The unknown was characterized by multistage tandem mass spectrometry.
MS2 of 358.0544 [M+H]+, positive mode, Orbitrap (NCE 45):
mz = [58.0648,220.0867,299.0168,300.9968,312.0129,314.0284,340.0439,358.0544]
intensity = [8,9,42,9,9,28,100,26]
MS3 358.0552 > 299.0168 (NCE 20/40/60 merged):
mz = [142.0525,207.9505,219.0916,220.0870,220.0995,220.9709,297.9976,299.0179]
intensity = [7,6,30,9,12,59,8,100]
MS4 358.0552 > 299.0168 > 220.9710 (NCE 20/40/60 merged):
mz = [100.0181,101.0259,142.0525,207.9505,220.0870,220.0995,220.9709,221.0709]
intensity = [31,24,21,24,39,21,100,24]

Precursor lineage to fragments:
C17H17BrN3O+ -(C2H5NO)-> C15H12BrN2+ -(C6H6)-> C9H6BrN2+
Formula: C17H16BrN3O
Smiles: CN(CCO)c1nc(-c2ccccc2)c2cc(Br)ccc2n1
